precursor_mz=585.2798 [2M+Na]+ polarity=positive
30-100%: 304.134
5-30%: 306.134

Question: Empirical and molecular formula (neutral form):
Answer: C15H23NO2S
Question: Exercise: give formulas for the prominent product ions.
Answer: 304.134 C15H23NNaO2S+
Question: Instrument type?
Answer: Bruker timsTOF Pro 2
Question: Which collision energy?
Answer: 20 eV
Question: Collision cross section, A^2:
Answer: 250.5
